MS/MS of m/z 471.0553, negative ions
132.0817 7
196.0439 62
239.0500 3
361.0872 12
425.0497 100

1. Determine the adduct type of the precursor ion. [M+HCOO]-
2. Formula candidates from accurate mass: C19H20Cl2N2O3S (-0.2 ppm), C27H16Cl2O (-1.7 ppm), C13H15ClN10OS2 (+2.5 ppm), C17H11ClN8O4 (-4.9 ppm), C15H20FO9PS (+5.0 ppm); 325 CHNOPSFCl formulas within 10 ppm
3. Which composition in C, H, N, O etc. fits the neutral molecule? C19H20Cl2N2O3S
4. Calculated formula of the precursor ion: C20H21Cl2N2O5S-
5. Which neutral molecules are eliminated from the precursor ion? CH2O2 (formic acid from the adduct) to 425.0497
6. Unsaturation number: 10
7. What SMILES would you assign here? CC(Cc1ccc(Cl)cc1Cl)NC(=O)N1CCS(=O)(=O)c2ccccc2C1
8. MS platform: Bruker timsTOF Pro 2
9. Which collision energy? 20 eV
10. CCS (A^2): 195.1
